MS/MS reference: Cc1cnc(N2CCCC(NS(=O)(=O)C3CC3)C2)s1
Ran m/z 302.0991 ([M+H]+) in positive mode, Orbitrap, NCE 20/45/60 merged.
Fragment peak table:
302.099	100	C12H20N3O2S2+
181.079	55	C9H13N2S+
167.064	2	C8H11N2S+
154.056	4	C7H10N2S+
153.048	51	C7H9N2S+
127.032	16	C5H7N2S+
126.037	2	C6H8NS+
113.029	4	C5H7NS+
100.021	2	C4H6NS+
73.011	2
62.018	11	C2H6S+
46.995	2	CH3S+
